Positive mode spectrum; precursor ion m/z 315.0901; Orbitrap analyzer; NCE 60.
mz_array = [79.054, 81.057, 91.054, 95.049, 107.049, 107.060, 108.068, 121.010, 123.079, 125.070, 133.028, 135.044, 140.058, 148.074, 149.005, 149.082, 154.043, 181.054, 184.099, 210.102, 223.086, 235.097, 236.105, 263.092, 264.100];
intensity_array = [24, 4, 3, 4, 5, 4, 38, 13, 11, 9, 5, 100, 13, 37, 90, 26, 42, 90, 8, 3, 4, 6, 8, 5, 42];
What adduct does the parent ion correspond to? [M+H]+. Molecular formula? C15H14N4O2S. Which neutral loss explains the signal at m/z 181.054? C8H6O2. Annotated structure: c1(CSc2nc3nc(C)cc(C)n3n2)ccccc1C(=O)O.
